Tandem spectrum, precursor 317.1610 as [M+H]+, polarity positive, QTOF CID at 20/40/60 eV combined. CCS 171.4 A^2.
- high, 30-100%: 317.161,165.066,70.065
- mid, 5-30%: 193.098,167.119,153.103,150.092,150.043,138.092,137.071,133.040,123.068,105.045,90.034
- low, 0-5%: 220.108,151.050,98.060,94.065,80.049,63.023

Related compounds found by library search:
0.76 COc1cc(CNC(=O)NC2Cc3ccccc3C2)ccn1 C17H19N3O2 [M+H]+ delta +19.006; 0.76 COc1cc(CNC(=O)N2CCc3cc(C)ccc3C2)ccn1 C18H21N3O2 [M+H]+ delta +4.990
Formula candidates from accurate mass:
C16H20N4O3 (+0.6 ppm), C12H25FO8 (+1.2 ppm), C16H20F4N2 (-8.0 ppm), C11H26F2N4S2 (-9.4 ppm); 37 CHNOPSFCl formulas within 10 ppm
Determine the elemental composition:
C16H20N4O3
Product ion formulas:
165.066 C8H9N2O2+, 138.092 C8H12NO+, 133.040 C7H5N2O+, 105.045 C6H5N2+, 70.065 C4H8N+
Give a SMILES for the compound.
COc1cc(CNC(=O)N2CCCC2c2cc(C)no2)ccn1
